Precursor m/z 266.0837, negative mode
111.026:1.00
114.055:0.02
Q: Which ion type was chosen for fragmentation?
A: [M-H]-
Q: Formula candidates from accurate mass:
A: C13H14FNO4 (+1.1 ppm), C9H19ClN3O2P (+2.4 ppm), C7H18N5O2PS (-3.4 ppm), C8H15ClFN5O2 (+4.3 ppm); 20 CHNOPSFCl formulas within 10 ppm
Q: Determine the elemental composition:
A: C13H14FNO4
Q: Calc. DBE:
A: 7
Q: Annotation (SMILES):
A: O=C(O)CN(C(=O)COc1ccccc1F)C1CC1
Q: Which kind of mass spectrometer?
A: Bruker timsTOF Pro 2
Q: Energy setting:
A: 20 eV
Q: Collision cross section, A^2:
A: 160.0
